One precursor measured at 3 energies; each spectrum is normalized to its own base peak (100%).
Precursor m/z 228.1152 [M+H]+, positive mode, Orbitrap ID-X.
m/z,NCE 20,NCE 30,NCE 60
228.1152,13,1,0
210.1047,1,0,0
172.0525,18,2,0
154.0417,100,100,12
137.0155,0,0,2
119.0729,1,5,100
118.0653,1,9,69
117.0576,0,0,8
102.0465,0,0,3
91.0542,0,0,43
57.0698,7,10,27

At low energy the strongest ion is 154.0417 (C8H9ClN+), but at high energy 119.0729 (C8H9N+) outgrows it.
- Formula: C12H18ClNO
- Propose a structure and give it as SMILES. CC(C)(C)NCC(O)c1ccccc1Cl
- State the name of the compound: 2-(tert-butylamino)-1-(2-chlorophenyl)ethanol
